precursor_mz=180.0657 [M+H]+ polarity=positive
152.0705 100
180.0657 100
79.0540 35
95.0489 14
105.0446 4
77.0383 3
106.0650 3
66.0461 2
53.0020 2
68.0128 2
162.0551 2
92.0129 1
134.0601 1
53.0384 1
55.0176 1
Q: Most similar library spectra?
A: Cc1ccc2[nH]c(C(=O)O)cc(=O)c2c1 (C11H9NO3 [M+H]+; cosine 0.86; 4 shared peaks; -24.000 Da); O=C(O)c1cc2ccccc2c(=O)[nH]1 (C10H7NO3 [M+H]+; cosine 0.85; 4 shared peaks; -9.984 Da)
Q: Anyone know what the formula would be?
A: C9H9NO3
Q: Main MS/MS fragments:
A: 152.0705 C8H10NO2+
Q: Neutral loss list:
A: CO (carbon monoxide) to 152.0705
Q: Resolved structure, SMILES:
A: O1CCCc2cc(C(=O)O)ncc21
Q: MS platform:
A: Orbitrap ID-X
Q: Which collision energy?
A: NCE 20/45/60 merged
